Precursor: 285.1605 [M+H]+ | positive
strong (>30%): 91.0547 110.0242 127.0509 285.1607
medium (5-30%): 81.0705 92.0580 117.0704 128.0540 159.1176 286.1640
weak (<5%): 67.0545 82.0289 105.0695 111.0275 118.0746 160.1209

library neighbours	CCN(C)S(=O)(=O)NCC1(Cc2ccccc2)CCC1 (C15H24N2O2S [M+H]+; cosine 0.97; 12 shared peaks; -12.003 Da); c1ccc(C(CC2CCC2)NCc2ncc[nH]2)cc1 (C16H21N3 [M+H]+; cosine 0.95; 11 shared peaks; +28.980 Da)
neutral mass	284.1525
candidate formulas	C12H23F3N2S (-0.6 ppm), C17H20N2O2 (+2.6 ppm), C12H21ClN6 (+5.6 ppm), C9H25ClN6S (-6.2 ppm), C12H20F4N2O (+7.2 ppm); 22 CHNOPSFCl formulas within 10 ppm
formula	C17H20N2O2
fragments	127.0509 C5H7N2O2+, 117.0704 C9H9+, 110.0242 C5H4NO2+, 91.0547 C7H7+, 81.0705 C6H9+
smiles	O=C(Cc1ccon1)NCC1(Cc2ccccc2)CCC1
instrument	Bruker timsTOF Pro 2
collision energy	20 eV
ccs	163.2
